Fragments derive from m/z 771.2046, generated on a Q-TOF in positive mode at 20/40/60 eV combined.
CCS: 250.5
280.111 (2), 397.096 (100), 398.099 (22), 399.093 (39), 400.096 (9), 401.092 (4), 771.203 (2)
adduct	[2M+Na]+
neutral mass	374.1067
formula	C16H23ClN2O4S
